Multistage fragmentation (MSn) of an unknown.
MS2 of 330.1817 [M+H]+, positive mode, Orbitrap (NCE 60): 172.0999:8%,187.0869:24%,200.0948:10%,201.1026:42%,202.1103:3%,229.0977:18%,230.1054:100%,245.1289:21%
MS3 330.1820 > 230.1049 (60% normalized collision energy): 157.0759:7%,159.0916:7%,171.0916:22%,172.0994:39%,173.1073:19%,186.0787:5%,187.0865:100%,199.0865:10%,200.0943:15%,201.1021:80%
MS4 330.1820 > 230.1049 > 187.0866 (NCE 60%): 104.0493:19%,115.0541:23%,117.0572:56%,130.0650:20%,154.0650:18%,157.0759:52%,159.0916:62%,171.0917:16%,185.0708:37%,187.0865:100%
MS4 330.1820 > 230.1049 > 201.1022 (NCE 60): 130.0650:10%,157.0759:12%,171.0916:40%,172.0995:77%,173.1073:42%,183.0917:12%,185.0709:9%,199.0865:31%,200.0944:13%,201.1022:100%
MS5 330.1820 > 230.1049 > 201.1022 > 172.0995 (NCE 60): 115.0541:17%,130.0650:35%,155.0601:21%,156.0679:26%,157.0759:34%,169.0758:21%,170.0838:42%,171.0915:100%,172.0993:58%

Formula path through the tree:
C18H24N3O3+ -(C5H10NO)-> C13H14N2O2+ -(C2H3O)-> C11H11N2O+
C18H24N3O3+ -(C5H10NO)-> C13H14N2O2+ -(CHO)-> C12H13N2O+ -(CHO)-> C11H12N2+
Composition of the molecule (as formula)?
C18H23N3O3
Deduced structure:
COc1cc(OC)c2nc(C)c3c(c2c1)CN(C(=O)NC(C)C)C3
